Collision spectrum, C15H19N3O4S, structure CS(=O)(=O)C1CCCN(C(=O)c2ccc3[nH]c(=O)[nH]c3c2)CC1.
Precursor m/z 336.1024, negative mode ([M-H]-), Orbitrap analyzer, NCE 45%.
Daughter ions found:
peak 63.9620 4 O2S-
peak 78.9855 15 CH3O2S-
peak 132.0327 6 C7H4N2O-
peak 202.0621 3 C10H8N3O2-
peak 256.1093 100 C14H14N3O2-
peak 336.1030 11 C15H18N3O4S-
